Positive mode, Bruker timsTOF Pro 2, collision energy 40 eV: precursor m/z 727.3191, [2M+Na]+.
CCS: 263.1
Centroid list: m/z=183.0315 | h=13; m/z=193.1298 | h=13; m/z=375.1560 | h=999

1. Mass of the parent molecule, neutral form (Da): 352.1648
2. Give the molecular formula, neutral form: C18H20N6O2
3. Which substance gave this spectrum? 1-[3-(2-methoxyphenyl)piperazin-1-yl]-2-{[1,2,4]triazolo[1,5-a]pyrimidin-2-yl}ethan-1-one
4. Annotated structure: COc1ccccc1C1CN(C(=O)Cc2nc3ncccn3n2)CCN1
